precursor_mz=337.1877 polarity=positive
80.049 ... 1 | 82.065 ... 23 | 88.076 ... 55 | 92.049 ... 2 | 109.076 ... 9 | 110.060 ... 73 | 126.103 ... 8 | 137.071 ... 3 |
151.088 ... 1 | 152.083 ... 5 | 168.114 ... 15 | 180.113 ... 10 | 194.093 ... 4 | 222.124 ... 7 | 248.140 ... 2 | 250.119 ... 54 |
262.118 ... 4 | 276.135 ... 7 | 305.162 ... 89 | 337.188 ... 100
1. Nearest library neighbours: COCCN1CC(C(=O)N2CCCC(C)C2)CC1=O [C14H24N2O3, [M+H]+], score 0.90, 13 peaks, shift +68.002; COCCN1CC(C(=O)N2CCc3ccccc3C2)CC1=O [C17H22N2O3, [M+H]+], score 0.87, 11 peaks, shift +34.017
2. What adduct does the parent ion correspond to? [M+H]+
3. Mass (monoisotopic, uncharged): 336.1798
4. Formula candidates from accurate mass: C16H24N4O4 (+2.0 ppm), C16H32O3S2 (+3.4 ppm), C11H25ClN8O2 (+4.5 ppm), C10H25N8O3P (+5.1 ppm), C11H22F2N8O2 (-8.8 ppm); 29 CHNOPSFCl formulas within 10 ppm
5. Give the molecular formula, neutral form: C16H24N4O4
6. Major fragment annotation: 305.162 C15H21N4O3+, 250.119 C12H16N3O3+, 110.060 C6H8NO+, 88.076 C4H10NO+, 82.065 C5H8N+
7. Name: 1-(2-methoxyethyl)-4-[4-(5-methyl-1,2,4-oxadiazol-3-yl)piperidine-1-carbonyl]pyrrolidin-2-one
8. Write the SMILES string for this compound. COCCN1CC(C(=O)N2CCC(c3noc(C)n3)CC2)CC1=O
9. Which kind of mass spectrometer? Bruker timsTOF Pro 2
10. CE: stepped 20/40/60 eV
11. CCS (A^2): 182.8
